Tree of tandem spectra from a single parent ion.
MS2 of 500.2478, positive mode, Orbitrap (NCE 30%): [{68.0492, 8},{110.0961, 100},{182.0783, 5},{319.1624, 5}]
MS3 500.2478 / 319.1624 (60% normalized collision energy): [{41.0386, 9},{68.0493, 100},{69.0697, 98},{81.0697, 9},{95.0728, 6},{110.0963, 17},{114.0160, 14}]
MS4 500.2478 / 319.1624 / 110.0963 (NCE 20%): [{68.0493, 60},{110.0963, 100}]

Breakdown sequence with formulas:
C23H33F3N5O4+, minus C8H11N3O2 gives C15H22F3N2O2+, minus C8H10F3NO2 gives C7H12N+
Question: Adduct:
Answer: [M+H]+
Question: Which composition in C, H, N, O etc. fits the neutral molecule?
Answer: C23H32F3N5O4
Question: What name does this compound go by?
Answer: Nirmatrelvir
Question: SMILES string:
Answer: CC(C)(C)C(NC(=O)C(F)(F)F)C(=O)N1CC2C(C1C(=O)NC(C#N)CC1CCNC1=O)C2(C)C
